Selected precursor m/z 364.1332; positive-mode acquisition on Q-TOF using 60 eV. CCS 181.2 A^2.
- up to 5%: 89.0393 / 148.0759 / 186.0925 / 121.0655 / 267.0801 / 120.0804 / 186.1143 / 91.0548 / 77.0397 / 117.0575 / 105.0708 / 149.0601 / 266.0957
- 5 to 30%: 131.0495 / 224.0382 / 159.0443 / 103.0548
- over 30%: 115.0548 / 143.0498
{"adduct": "[M+H]+", "formula": "C17H21N3O4S", "smiles": "NS(=O)(=O)c1cc(C(=O)N2CCN(C(=O)C3CC3)C2)cc2c1CCC2"}
